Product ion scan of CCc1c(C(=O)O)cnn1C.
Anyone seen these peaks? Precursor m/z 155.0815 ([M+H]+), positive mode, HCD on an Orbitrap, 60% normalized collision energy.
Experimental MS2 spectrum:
MAJOR (above 30% of base peak): 83.0600 [C4H7N2+],42.0337,95.0600 [C5H7N2+],56.0492
MODERATE (5-30%): 81.0443 [C4H5N2+],70.0648,54.0336,96.0678 [C5H8N2+],68.0491,139.0500 [C6H7N2O2+],109.0394 [C5H5N2O+],137.0707 [C7H9N2O+]
